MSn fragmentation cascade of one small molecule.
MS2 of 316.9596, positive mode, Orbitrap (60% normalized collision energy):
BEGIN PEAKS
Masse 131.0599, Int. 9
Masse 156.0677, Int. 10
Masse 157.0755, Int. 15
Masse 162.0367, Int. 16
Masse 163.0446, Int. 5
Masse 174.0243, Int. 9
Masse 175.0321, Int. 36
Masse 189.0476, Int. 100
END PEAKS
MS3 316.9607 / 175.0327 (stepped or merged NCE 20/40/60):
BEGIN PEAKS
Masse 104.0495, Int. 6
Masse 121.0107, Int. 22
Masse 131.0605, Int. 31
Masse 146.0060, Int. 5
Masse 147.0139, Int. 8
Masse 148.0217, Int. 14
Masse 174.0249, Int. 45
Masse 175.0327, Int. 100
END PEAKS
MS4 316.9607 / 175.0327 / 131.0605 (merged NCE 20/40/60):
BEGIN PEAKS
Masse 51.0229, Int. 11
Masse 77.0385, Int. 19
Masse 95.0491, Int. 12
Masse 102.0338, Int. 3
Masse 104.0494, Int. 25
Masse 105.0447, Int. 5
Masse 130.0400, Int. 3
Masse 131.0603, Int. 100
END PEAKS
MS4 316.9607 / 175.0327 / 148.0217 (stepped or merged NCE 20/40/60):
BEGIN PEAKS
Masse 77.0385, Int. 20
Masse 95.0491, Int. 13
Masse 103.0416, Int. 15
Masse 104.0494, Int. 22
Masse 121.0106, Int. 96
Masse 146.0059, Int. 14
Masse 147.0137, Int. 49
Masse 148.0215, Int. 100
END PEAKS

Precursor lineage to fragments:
C10H10IN2S+, minus CH3I gives C9H7N2S+, minus CS gives C8H7N2+
C10H10IN2S+, minus CH3I gives C9H7N2S+, minus CHN gives C8H6NS+
Fragmented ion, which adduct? [M+H]+
Formula: C10H9IN2S
Structure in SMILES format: Cc1sc(C)c(-c2ccncn2)c1I
